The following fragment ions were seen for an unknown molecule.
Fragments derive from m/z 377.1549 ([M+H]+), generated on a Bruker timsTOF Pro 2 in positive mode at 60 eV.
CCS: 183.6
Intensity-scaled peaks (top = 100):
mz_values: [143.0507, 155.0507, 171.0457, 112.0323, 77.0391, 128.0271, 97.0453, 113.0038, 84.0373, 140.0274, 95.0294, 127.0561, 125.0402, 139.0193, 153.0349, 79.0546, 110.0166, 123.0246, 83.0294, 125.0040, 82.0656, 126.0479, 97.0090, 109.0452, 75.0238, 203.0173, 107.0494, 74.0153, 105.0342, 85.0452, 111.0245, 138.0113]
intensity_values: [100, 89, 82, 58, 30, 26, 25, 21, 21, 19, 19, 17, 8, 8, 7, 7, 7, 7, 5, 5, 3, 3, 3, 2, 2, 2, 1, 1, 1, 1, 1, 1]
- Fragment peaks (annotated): 155.0507 C8H8FO2+, 143.0507 C7H8FO2+, 112.0323 C6H5FO+, 97.0453 C6H6F+, 77.0391 C6H5+
- Motif-indicating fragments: 77.0391 = phenyl
- Formula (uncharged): C16H25FN2O5S
- What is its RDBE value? 5
- Moieties: alcohol; methoxy; tertiary amine; sulfonamide; benzene ring; piperidine; aryl fluoride
- Compound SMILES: COc1cc(F)c(S(=O)(=O)N2CCC(N(C)CCO)CC2)cc1OC
- Common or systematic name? 2-{[1-(2-fluoro-4,5-dimethoxybenzenesulfonyl)piperidin-4-yl](methyl)amino}ethan-1-ol
